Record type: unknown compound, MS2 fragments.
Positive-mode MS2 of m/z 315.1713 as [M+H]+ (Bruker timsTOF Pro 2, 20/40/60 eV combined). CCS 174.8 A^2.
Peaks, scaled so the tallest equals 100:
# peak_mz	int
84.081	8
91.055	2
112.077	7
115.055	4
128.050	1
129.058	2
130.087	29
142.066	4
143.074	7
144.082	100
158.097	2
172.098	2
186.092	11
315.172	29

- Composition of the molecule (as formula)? C18H22N2O3
- Inferred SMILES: c12[nH]cc(CCC(=O)N3CCC(C)(C(=O)O)C3)c1cccc2C
